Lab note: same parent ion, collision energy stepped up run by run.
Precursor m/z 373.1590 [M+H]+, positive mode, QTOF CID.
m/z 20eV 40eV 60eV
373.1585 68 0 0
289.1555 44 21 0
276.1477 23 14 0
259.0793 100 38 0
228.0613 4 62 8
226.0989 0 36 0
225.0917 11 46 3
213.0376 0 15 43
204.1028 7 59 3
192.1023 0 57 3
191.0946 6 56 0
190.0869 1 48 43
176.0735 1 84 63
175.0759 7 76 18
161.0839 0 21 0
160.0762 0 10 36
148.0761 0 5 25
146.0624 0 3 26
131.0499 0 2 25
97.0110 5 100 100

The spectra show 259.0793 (C15H15O2S+) as the strongest signal at low energy, with 97.0110 (C5H5S+) taking its place at high energy.
- Note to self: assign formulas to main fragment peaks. 289.1555 C16H21N2O3+; 276.1477 C15H20N2O3+; 259.0793 C15H15O2S+; 228.0613 C14H12OS+; 213.0376 C13H9OS+; 204.1028 C12H14NO2+; 192.1023 C11H14NO2+; 191.0946 C11H13NO2+
- Assigned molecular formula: C20H24N2O3S
- Give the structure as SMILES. C=CCNC(=O)CN1CCc2cc(OC)c(OC)cc2C1c1cccs1
